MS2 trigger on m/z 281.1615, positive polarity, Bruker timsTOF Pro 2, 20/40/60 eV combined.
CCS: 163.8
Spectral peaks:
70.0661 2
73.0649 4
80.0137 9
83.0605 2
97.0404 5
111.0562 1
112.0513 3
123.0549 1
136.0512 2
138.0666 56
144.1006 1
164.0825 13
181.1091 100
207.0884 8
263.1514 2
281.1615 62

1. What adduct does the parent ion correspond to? [M+H]+
2. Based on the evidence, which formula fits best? C13H20N4O3
3. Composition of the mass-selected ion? C13H21N4O3+
4. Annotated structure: CC(C)C(O)C(=O)N1CCN(c2ccc(=O)[nH]n2)CC1
